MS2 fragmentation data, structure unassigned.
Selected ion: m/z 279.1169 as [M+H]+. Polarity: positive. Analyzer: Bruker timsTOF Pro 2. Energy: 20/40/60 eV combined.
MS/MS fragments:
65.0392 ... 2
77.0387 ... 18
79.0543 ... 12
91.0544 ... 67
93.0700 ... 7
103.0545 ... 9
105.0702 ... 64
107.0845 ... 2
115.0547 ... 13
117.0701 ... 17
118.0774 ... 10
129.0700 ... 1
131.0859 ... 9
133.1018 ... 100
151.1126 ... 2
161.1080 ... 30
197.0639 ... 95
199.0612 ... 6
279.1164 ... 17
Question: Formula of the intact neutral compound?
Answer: C14H18N2O2S
Question: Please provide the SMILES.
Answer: c1cc(C(C)(C)C)ccc1S(=O)(=O)n1ccc(C)n1
Question: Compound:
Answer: 1-(4-tert-butylbenzenesulfonyl)-3-methyl-1H-pyrazole
